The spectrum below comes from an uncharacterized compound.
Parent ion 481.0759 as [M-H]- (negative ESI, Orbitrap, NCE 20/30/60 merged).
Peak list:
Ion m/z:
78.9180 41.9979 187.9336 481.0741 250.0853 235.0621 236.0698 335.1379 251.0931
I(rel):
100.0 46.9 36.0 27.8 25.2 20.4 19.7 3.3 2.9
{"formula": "C24H23BrN2O4", "smiles": "CCOc1ccc(C(CNC(=O)c2ccc(Br)o2)c2c[nH]c3ccccc23)cc1OC"}
